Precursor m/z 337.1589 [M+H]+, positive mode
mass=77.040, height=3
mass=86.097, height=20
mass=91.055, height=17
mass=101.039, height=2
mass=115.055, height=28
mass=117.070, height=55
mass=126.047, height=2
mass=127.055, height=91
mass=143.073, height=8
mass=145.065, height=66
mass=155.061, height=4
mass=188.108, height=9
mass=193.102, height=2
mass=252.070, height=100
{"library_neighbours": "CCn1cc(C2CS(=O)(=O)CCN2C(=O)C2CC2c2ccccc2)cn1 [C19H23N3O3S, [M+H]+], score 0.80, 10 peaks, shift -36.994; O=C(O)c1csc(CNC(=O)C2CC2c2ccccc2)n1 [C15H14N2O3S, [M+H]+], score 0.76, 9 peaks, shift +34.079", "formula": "C17H24N2O3S", "smiles": "O=C(NCCS(=O)(=O)NCC1CCC1)C1CC1c1ccccc1", "instrument": "Bruker timsTOF Pro 2", "collision_energy": "stepped 20/40/60 eV", "ccs": "263.3"}
